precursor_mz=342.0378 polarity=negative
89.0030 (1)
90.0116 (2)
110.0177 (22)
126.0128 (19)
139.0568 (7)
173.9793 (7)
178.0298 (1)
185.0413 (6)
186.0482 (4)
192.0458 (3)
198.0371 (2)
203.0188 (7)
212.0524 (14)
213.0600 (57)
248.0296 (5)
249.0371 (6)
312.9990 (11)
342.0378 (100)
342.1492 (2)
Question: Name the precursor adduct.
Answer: [M-H]-
Question: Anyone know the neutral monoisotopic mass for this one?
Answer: 343.0445
Question: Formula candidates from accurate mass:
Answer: C10H12F3N3O5S (+0.3 ppm), C15H15ClFNO3S (+1.6 ppm), C13H11F6NOS (-4.3 ppm), C14H10N5O4P (-5.7 ppm), C8H12ClF2N7O2S (+6.1 ppm); 110 CHNOPSFCl formulas within 10 ppm
Question: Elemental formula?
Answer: C15H15ClFNO3S
Question: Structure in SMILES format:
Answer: CCOc1cc(S(=O)(=O)Nc2cccc(Cl)c2C)ccc1F
Question: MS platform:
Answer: Bruker timsTOF Pro 2
Question: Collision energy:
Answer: 20/40/60 eV combined
Question: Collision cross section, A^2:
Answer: 176.4
